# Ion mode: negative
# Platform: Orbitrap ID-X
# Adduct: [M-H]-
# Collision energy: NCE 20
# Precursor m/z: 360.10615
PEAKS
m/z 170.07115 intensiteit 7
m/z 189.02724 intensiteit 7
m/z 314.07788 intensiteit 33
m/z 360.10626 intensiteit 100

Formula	C17H14F3N5O
Fragments	170.07115 C10H8N3-
Smiles	Cc1cc2ncc3c(n2n1)CCN(C(=O)c1ccc(C(F)(F)F)nc1)C3
